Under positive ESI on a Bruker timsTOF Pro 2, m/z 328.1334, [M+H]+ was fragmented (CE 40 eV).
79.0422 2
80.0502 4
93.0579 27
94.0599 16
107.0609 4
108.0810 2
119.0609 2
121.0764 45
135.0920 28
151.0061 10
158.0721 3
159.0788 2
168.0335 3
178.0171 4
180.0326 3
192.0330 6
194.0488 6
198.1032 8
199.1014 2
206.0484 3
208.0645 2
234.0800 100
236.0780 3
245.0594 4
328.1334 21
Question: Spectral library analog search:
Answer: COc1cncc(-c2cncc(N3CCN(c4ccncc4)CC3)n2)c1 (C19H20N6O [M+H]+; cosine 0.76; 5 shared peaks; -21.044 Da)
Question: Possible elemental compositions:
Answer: C14H19ClFN5O (-0.3 ppm), C12H26NO5PS (-2.5 ppm), C17H18ClN5 (+3.2 ppm), C18H13N7 (+8.8 ppm), C19H21NO2S (-9.7 ppm); 50 CHNOPSFCl formulas within 10 ppm
Question: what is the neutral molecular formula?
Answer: C17H18ClN5
Question: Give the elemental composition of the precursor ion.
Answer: C17H19ClN5+
Question: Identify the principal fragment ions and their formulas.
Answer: 234.0800 C12H13ClN3+, 135.0920 C8H11N2+, 121.0764 C7H9N2+
Question: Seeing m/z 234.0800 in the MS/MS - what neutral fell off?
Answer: C5H6N2
Question: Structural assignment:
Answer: Cc1nc(N2CCN(c3ccncc3)C(C)C2)c(Cl)cc1C#N
